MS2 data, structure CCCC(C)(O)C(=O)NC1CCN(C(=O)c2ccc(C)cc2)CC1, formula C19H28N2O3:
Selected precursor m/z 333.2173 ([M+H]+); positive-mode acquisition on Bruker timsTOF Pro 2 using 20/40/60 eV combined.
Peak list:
Large, > 30 %: [91.0549 [C7H7+] 119.0499 [C8H7O+]]
Medium, 5–30 %: [219.1501 [C13H19N2O+] 315.2074 [C19H27N2O2+] 333.2179 [C19H29N2O3+]]
Small, ≤ 5 %: [84.0814 [C5H10N+] 169.1705 [C10H21N2+] 197.1651 [C11H21N2O+] 202.1236 [C13H16NO+] 245.1290 [C14H17N2O2+]]
Collision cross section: 184.4
